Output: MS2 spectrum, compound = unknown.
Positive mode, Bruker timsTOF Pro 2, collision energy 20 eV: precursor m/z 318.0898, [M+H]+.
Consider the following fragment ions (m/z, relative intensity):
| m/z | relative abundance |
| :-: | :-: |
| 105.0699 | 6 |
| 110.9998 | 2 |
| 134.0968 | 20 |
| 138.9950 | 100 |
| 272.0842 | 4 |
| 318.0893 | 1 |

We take [M+H]+, so the intact neutral weighs 318.0898 - 1.0073 = 317.0825 Da.
Taking C17H16ClNO3 from the 60 candidates at 10 ppm (+2.1 ppm error, RDBE 10).
The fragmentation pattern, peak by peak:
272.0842 C16H15ClNO+, loss of formic acid (or H2O + CO) (CH2O2)
138.9950 C7H4ClO+, loss of C10H13NO2
134.0968 C9H12N+, loss of C8H5ClO3
105.0699 C8H9+, loss of C9H8ClNO3
Fragment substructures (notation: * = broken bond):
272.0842 *CN(CCc1ccccc1)C(=O)c1ccc(Cl)cc1
138.9950 *C(=O)c1ccc(Cl)cc1
134.0968 *CN(*)CCc1ccccc1
105.0699 *CCc1ccccc1
Answer: C17H16ClNO3, O=C(O)CN(CCc1ccccc1)C(=O)c1ccc(Cl)cc1
